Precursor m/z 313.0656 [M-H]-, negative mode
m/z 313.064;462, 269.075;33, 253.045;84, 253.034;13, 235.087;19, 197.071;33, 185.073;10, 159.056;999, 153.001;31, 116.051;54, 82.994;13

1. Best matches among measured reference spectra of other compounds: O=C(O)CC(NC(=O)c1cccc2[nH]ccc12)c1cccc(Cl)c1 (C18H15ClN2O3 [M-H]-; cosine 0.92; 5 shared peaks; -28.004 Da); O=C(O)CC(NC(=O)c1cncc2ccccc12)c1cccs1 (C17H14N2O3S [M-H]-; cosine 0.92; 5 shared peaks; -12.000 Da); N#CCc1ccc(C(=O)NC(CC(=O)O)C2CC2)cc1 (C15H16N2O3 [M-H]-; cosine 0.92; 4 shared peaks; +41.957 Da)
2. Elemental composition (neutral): C16H14N2O3S
3. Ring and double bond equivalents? 11
4. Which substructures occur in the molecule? carboxylic acid, amide, benzene ring, indole, thiophene
5. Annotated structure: O=C(O)CC(NC(=O)c1ccc2cc[nH]c2c1)c1cccs1
6. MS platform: Bruker timsTOF Pro 2
7. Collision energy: stepped 20/40/60 eV
8. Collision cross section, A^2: 193.4
